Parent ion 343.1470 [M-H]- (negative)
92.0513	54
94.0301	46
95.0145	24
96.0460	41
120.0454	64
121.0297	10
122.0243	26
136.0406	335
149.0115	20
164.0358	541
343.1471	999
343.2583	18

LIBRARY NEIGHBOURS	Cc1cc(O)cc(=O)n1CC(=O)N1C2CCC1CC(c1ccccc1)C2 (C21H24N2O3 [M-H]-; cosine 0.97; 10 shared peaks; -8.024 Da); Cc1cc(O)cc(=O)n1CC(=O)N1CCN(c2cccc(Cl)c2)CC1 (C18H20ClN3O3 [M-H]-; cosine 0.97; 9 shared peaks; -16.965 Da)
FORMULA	C19H21FN2O3
PRECURSOR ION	C19H20FN2O3-
SMILES	Cc1cc(O)cc(=O)n1CC(=O)N1CCC(Cc2ccc(F)cc2)C1
INSTRUMENT	Bruker timsTOF Pro 2
COLLISION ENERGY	stepped 20/40/60 eV
CCS	178.8
